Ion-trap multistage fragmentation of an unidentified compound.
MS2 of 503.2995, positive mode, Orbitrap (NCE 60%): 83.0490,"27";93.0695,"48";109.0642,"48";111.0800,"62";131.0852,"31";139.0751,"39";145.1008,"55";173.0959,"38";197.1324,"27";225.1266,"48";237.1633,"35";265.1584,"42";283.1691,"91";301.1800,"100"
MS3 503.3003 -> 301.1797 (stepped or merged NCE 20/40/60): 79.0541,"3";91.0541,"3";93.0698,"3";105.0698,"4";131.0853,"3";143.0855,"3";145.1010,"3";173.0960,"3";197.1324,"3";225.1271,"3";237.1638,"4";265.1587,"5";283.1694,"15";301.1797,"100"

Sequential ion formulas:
C29H43O7+ -(C10H18O4)-> C19H25O3+
Question: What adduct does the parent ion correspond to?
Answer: [M+H-H2O]+
Question: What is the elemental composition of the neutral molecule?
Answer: C29H44O8
Question: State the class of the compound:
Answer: Lipids and lipid-like molecules > Prenol lipids > Triterpenoids
Question: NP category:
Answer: Terpenoids / Steroids
Question: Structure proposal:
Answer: C1(O)CC2C(=O)C=C3C(CCC4(C)C(C(C)(O)C(O)CC5C(C)OC(=O)C5C)CCC34O)C2(C)CC1O
Question: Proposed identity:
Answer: Cyasterone
Question: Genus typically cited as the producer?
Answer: Ajuga
